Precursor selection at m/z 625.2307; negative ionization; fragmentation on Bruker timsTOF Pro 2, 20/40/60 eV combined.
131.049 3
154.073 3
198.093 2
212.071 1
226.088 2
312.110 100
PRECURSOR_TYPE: [2M-H]-
Molecular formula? C15H15N5O3
IHD? 11
Proposed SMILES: Cc1oc2ccccc2c1C(=O)N1CCOC(c2nnn[nH]2)C1
